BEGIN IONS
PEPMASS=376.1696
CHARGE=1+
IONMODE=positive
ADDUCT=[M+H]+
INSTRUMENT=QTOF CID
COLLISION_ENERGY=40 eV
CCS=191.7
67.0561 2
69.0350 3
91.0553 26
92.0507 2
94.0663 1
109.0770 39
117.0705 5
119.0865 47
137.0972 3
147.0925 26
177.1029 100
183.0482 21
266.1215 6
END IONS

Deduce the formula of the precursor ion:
C19H26N3O3S+
What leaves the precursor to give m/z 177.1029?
C9H13NO2S
Chemical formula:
C19H25N3O3S
Propose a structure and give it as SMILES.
CCCc1ccc(S(=O)(=O)NC2(c3noc(C4CC4)n3)CCCC2)cc1
